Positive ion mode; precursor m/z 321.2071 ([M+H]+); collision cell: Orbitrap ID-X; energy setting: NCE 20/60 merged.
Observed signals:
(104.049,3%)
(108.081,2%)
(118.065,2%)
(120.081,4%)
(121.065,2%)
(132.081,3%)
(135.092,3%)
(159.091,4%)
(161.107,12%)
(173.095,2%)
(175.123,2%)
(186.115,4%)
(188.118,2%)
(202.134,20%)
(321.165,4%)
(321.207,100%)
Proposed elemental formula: C20H24N4
What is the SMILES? c1ccc(N2CCN(c3nc(C4CC4)nc4c3CCC4)CC2)cc1
